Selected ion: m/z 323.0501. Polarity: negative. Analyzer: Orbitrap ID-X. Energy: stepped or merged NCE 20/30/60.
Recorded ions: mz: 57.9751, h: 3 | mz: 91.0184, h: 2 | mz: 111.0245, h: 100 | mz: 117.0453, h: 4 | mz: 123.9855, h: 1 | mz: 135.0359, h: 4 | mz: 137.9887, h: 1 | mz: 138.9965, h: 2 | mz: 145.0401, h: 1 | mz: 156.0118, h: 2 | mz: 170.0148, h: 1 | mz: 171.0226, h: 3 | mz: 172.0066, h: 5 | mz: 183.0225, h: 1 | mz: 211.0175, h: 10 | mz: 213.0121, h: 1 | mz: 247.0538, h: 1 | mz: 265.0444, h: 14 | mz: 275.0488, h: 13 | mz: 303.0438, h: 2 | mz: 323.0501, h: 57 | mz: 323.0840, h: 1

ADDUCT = [M-H]-
CANDIDATE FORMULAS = C14H13FN2O4S (-1.9 ppm), C14H19ClF2S2 (-3.4 ppm), C18H5FN6 (+4.3 ppm); 50 CHNOPSFCl formulas within 5 ppm
FORMULA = C14H13FN2O4S
FRAGMENTS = 275.0488 C13H11N2O3S-, 265.0444 C12H10FN2O2S-, 211.0175 C8H7N2O3S-
RDBE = 9
GROUPS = ester; amide; methoxy; benzene ring; thiazole; aryl fluoride
SMILES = COC(=O)c1sc(NC(=O)COc2ccccc2F)nc1C
NAME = methyl 2-{[(2-fluorophenoxy)acetyl]amino}-4-methyl-1,3-thiazole-5-carboxylate
